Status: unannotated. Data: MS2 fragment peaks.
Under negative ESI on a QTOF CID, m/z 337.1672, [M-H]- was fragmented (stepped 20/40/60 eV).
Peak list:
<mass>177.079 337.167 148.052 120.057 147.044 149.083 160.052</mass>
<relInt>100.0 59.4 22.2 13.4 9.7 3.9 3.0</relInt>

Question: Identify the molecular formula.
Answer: C19H22N4O2
Question: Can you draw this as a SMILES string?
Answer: c1(C(C)(C)CC(=O)NCCc2nnc(-c3ccco3)[nH]2)ccccc1
